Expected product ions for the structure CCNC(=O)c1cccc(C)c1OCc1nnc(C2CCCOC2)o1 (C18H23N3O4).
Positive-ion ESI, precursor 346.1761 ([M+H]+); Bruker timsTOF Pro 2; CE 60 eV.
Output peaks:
# BIG PEAKS
77.039 106.042 107.050 109.077 134.061 135.045
# MID-SIZE PEAKS
79.055 80.051 81.058 82.066 83.061 91.055 105.034 134.037 137.072 146.061
CCS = 183.8
